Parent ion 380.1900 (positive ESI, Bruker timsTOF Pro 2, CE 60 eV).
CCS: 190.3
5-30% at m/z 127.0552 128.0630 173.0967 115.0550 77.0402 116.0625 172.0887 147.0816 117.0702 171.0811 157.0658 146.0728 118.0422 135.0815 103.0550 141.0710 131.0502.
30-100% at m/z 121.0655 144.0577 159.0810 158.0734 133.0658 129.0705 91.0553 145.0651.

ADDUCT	[M+H]+
FORMULA	C20H29NO4S
SMILES	COc1ccc(C2(C(=O)NC(C)CCS(C)(=O)=O)CC3(CCC3)C2)cc1
